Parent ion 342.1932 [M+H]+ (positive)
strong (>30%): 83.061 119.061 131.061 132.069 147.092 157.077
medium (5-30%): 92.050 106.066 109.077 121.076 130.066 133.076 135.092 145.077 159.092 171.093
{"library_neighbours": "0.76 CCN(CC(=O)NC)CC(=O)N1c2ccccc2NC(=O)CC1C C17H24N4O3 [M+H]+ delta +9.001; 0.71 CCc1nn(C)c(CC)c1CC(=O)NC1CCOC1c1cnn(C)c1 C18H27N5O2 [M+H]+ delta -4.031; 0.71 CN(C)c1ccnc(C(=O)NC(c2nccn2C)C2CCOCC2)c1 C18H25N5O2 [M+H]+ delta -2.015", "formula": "C18H23N5O2", "precursor_ion": "C18H24N5O2+", "smiles": "C1(C)CC(=O)Nc2ccccc2N1C(=O)CNCCn1cc(C)cn1", "instrument": "Bruker timsTOF Pro 2", "collision_energy": "60 eV", "ccs": "182.4"}
